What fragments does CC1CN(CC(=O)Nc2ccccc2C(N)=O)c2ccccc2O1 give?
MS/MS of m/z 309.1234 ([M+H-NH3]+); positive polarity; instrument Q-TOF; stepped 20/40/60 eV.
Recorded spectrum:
strong (>30%): 162.0921 [C10H12NO+] 149.0841 [C9H11NO+] 120.0450 [C7H6NO+]
medium (5-30%): 134.0605 [C8H8NO+] 309.1248 [C18H17N2O3+] 147.0680 [C9H9NO+] 93.0340 [C6H5O+]
weak (<5%): 146.0605 [C9H8NO+] 291.1139 [C18H15N2O2+] 107.0493 [C7H7O+]
CCS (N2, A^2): 172.3
